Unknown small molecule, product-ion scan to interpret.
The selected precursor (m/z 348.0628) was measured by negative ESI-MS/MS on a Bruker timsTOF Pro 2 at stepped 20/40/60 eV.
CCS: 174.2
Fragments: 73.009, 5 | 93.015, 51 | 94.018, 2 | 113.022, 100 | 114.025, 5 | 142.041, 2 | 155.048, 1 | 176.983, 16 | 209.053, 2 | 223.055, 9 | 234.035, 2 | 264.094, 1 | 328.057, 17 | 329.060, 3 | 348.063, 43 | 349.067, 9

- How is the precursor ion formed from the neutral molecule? [M-H]-
- What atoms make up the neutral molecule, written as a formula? C16H13F2N3O2S
- Which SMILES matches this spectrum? N#Cc1ccc(NC2CC2)c(NS(=O)(=O)c2c(F)cccc2F)c1
